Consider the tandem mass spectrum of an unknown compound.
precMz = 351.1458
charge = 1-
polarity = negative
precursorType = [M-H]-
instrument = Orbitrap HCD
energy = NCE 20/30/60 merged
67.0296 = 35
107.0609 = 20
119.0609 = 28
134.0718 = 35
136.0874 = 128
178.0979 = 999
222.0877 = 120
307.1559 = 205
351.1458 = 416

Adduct [M-H]- -> M = 351.1458 + 1.0073 = 352.1531 Da
Against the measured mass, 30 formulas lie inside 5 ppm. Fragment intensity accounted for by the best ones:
C19H20N4O3 -1.3 ppm, 100%
C10H22FN8O3P -1.6 ppm, 100%
C16H21FN4O4 -4.6 ppm, 100%
Equal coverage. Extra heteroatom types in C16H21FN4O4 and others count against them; C19H20N4O3 stands (-1.3 ppm, RDBE 12).
Fragment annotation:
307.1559 C18H19N4O-, loss of carbon dioxide (CO2)
222.0877 C10H12N3O3-, loss of C9H7N
178.0979 C9H12N3O-, loss of C10H7NO2
136.0874 C7H10N3-, loss of C12H9NO3
67.0296 C3H3N2-, loss of C16H16N2O3
Bond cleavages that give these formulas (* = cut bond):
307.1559 *c1cc2n(n1)CC(C)N(C(=O)CCc1c[nH]c3ccccc13)C2
222.0877 *CC(=O)N1Cc2cc(C(=O)O)nn2CC1C
178.0979 *CC(=O)N1Cc2cc(*)nn2CC1C
136.0874 *c1cc2n(n1)CC(C)N(*)C2
Verdict: CC1Cn2nc(C(=O)O)cc2CN1C(=O)CCc1c[nH]c2ccccc12 (formula C19H20N4O3).
